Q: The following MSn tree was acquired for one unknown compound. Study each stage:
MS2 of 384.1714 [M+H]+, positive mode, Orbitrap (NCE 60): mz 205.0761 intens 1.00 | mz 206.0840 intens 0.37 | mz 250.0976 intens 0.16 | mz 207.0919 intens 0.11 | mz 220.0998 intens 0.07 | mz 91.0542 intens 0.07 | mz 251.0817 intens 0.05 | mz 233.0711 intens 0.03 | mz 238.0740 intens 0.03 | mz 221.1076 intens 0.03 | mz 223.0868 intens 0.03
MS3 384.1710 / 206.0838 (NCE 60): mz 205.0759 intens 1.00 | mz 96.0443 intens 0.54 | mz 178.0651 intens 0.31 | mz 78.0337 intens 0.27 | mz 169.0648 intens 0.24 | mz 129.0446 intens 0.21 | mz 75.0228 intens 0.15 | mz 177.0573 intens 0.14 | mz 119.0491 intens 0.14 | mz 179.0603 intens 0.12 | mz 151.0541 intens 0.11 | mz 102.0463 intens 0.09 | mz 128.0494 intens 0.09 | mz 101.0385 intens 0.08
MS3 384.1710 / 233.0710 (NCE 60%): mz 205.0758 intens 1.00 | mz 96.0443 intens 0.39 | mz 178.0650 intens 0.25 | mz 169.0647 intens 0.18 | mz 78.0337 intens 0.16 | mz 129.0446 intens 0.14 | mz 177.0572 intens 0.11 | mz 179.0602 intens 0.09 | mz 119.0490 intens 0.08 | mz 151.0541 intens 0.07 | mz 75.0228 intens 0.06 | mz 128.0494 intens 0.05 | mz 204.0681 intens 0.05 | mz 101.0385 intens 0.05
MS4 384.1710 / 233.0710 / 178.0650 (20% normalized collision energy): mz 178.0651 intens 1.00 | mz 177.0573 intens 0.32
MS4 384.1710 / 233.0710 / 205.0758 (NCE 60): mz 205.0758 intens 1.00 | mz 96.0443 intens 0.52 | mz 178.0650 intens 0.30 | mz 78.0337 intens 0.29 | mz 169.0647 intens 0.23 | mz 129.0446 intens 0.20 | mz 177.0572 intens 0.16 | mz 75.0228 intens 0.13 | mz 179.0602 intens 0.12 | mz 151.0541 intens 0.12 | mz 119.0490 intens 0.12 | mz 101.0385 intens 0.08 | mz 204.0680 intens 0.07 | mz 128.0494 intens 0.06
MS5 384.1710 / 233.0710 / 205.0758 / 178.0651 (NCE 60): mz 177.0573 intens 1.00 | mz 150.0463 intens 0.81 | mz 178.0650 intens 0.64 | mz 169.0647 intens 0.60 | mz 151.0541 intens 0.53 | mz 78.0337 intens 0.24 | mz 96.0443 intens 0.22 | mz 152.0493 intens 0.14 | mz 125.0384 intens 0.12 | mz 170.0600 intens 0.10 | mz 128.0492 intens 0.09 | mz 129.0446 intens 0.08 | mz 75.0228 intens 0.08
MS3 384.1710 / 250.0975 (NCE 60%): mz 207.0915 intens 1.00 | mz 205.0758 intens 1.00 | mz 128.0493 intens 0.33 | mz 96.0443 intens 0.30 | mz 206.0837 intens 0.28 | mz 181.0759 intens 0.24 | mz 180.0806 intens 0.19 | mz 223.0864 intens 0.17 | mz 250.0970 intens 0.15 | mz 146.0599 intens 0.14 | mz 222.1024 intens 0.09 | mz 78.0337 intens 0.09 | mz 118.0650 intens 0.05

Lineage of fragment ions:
C24H22N3O2+, minus C10H12NO2 gives C14H10N2+
C24H22N3O2+, minus C9H13NO gives C15H9N2O+, minus C2HNO gives C13H8N+
C24H22N3O2+, minus C9H13NO gives C15H9N2O+, minus CO gives C14H9N2+, minus CHN gives C13H8N+
C24H22N3O2+, minus C9H10O gives C15H12N3O+
Q: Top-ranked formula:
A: C24H21N3O2
Q: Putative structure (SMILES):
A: c1(-c2cc(C(=O)NC(CO)Cc3ccccc3)c3ccccc3n2)ccccn1
